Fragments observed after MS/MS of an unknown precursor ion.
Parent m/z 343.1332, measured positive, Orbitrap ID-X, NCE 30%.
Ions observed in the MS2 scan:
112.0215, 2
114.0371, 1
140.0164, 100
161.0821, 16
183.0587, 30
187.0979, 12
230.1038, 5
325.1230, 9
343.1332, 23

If [M+H]+ is correct, the neutral compound is 343.1332 - 1.0073 = 342.1259 Da.
My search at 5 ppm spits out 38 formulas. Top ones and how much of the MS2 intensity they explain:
C15H20ClFN4O2 +0.1 ppm, 38%
C16H18N6OS -1.0 ppm, 100%
C15H22N2O5S +2.9 ppm, 76%
C13H19FN6O2S -4.4 ppm, 95%
Looks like C16H18N6OS is the answer: fragments fit, -1.0 ppm, RDBE 11.
Consistent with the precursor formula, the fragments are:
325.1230 C16H17N6S+, loss of water (H2O)
230.1038 C11H12N5O+, loss of C5H7NS
187.0979 C10H11N4+, loss of C6H8N2OS
183.0587 C8H11N2OS+, loss of C8H8N4
161.0821 C8H9N4+, loss of C8H10N2OS
140.0164 C6H6NOS+, loss of C10H13N5
Fragment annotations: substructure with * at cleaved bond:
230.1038 *C(=O)NCCNc1cc(-n2cccc2)ncn1
187.0979 *CCNc1cc(-n2cccc2)ncn1
183.0587 *CCNC(=O)c1sc(C)nc1C
161.0821 *Nc1cc(-n2cccc2)ncn1
Spectrum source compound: Cc1nc(C)c(C(=O)NCCNc2cc(-n3cccc3)ncn2)s1, C16H18N6OS.
